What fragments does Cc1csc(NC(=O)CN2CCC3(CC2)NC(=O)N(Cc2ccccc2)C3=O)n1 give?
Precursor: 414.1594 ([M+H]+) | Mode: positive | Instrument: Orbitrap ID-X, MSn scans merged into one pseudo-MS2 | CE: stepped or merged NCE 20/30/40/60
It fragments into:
Major, over 30%: 91.0541 272.1394
Moderate, 5 to 30%: 65.0385 70.0650 414.1590
Minor, up to 5%: 42.0338 115.0322 194.0923
